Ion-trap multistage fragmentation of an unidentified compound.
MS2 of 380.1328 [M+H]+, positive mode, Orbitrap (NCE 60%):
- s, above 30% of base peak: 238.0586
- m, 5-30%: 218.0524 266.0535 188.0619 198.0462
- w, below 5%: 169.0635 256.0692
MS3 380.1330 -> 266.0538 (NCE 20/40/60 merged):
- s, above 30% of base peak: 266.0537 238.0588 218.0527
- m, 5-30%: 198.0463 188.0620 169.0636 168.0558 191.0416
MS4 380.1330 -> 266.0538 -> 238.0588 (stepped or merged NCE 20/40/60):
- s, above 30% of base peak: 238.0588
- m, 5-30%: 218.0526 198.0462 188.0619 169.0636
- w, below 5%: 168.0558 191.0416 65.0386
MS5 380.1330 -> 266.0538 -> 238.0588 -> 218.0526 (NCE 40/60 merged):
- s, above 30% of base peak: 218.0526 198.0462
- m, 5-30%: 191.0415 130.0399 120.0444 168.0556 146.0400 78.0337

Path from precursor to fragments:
C17H17F3N5O2+ -(C5H10N2O)-> C12H7F3N3O+ -(CO)-> C11H7F3N3+ -(FH)-> C11H6F2N3+
FORMULA: C17H16F3N5O2
SMILES: C1(=O)CC(CNC(=O)c2cccc(Nc3nccc(C(F)(F)F)n3)c2)CN1
